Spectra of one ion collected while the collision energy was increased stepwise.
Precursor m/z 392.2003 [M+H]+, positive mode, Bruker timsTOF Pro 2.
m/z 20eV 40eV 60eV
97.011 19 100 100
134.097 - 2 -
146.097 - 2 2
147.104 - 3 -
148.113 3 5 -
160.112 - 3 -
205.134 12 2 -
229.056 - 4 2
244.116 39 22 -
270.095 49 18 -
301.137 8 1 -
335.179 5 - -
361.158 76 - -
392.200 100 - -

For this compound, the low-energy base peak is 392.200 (C20H30N3O3S+) and the high-energy base peak is 97.011 (C5H5S+).
fragments	361.158 C19H25N2O3S+, 205.134 C12H17N2O+, 97.011 C5H5S+
formula	C20H29N3O3S
smiles	CNC(=O)c1ccc(C2CCCCN2CC(O)COCc2cccs2)n1C
